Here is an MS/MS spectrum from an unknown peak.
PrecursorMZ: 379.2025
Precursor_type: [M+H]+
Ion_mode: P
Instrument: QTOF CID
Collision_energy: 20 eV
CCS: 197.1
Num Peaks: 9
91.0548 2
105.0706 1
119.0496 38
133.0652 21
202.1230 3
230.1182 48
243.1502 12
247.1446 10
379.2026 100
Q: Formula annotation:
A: C23H26N2O3
Q: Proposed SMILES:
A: Cc1ccc(C(=O)N2CCCC(C(=O)NCc3ccc4c(c3)COC4)C2)cc1
